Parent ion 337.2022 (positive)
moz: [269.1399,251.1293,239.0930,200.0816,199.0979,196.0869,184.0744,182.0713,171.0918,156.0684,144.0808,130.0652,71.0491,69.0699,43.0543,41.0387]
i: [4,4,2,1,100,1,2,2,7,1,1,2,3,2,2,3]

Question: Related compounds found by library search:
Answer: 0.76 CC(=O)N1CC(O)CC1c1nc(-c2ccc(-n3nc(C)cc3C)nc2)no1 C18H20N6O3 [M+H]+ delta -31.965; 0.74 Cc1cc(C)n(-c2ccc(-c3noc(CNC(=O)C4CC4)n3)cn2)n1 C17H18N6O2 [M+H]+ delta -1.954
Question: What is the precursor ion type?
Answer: [M+H]+
Question: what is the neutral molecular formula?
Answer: C20H24N4O
Question: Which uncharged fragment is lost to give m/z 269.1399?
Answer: C5H8
Question: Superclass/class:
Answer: Organoheterocyclic compounds > Quinolines and derivatives > Aminoquinolines and derivatives
Question: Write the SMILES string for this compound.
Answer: CCCc1nc(-c2cc3ccc(C)cc3nc2NC2CCCC2)no1
Question: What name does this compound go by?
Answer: N-cyclopentyl-7-methyl-3-(5-propyl-1,2,4-oxadiazol-3-yl)quinolin-2-amine
Question: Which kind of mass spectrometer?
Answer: Orbitrap ID-X
Question: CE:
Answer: 60% (normalized)
